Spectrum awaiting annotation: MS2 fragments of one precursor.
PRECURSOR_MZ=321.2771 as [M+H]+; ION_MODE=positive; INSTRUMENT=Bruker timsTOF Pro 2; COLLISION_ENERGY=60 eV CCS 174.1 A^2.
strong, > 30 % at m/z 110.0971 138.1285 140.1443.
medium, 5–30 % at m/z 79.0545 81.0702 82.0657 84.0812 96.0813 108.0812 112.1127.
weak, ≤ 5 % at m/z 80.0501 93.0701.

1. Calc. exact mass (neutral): 320.2688
2. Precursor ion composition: C17H33N6+
3. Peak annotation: 140.1443 C9H18N+; 138.1285 C9H16N+; 110.0971 C7H12N+
4. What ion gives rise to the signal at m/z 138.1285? C9H16N+
5. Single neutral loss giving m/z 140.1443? C8H15N5
6. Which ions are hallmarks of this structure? 84.0812 = tetrahydropyridinium (piperidine type)
7. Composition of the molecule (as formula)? C17H32N6
8. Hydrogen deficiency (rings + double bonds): 5
9. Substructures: tertiary amine; piperidine
10. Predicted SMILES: CC1CCCCN1CCC1CCN(C(C)c2nnnn2C)CC1
